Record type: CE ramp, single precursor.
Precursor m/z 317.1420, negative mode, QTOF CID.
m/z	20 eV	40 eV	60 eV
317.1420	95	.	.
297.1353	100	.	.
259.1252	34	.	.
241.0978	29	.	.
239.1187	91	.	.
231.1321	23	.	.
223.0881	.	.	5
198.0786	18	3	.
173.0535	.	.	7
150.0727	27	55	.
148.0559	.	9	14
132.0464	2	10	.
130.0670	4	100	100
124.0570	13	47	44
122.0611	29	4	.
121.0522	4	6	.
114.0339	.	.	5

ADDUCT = [M-H]-
FRAGMENTS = 297.1353 C16H17N4O2-, 150.0727 C9H9FN-, 148.0559 C9H7FN-, 124.0570 C7H7FN-
FORMULA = C16H19FN4O2
SMILES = Cc1ccc(F)c(N2CCCC(n3cc(CCO)nn3)C2=O)c1
